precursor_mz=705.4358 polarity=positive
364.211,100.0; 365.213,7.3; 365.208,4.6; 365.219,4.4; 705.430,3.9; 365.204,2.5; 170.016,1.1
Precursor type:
[2M+Na]+
Molecule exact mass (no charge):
341.2216
State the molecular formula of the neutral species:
C19H27N5O
MS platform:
Bruker timsTOF Pro 2
Energy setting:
stepped 20/40/60 eV
Collision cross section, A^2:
275.8
